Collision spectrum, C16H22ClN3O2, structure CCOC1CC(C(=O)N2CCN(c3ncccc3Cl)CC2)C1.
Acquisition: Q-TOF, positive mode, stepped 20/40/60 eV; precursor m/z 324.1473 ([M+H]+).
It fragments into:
324.1476 (100)(C16H23ClN3O2+) 278.1057 (95)(C14H17ClN3O+) 155.0377 (79)(C7H8ClN2+)
198.0795 (78)(C9H13ClN3+) 224.0595 (31)(C10H11ClN3O+) 181.0532 (30)(C9H10ClN2+)
182.0491 (28)(C8H9ClN3+) 111.9952 (15)(C5H3ClN+) 99.0446 (15)(C5H7O2+)
196.0642 (7)(C9H11ClN3+) 153.0216 (7)(C7H6ClN2+) 128.0265 (7)
129.0216 (5)(C5H6ClN2+) 119.0608 (4)(C7H7N2+) 166.0294 (4)
127.0757 (3)(C7H11O2+) 81.0338 (3)(C5H5O+) 250.1109 (3)(C13H17ClN3+)
154.0203 (3) 141.0217 (2)(C6H6ClN2+)
